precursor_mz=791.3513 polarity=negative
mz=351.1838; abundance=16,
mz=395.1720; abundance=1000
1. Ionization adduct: [2M-H]-
2. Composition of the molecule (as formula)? C21H24N4O4
3. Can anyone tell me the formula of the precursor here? C42H47N8O8-
4. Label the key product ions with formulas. 395.1720 C21H23N4O4-
5. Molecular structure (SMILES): O=C(Nc1cccc(C(=O)N2CCCCC2C(=O)O)c1)c1n[nH]c2c1CCCC2
6. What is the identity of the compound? 1-[3-(4,5,6,7-tetrahydro-1H-indazole-3-amido)benzoyl]piperidine-2-carboxylic acid
7. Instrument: Bruker timsTOF Pro 2
8. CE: 40 eV
9. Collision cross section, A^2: 267.8
